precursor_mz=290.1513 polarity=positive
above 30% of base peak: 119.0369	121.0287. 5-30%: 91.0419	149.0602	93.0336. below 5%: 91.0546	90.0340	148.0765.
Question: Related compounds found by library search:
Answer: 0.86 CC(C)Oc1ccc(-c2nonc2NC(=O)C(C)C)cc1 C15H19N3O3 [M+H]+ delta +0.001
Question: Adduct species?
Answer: [M+H-H2O]+
Question: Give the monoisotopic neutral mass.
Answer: 307.1532
Question: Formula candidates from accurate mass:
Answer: C15H21N3O4 (+4.5 ppm), C13H23F2N3OS (+5.2 ppm), C12H22F5NO2 (-8.1 ppm); 23 CHNOPSFCl formulas within 10 ppm
Question: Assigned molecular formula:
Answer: C15H21N3O4
Question: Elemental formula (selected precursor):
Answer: C15H20N3O3+
Question: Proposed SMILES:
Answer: Cc1cc(O)cc(=O)n1CC(=O)N1CC2OCCN(C)C2C1
Question: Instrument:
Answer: Bruker timsTOF Pro 2
Question: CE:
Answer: 60 eV
